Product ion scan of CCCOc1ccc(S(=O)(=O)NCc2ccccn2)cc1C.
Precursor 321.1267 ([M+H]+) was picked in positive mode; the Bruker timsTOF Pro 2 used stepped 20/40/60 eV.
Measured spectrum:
77.039 → 42
79.054 → 23
91.054 → 17
92.050 → 18
93.070 → 8
107.049 → 25
107.061 → 8
121.065 → 8
123.045 → 28
149.097 → 24
171.023 → 39
177.103 → 9
213.059 → 50
303.116 → 14
321.127 → 100
CCS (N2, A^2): 180.7
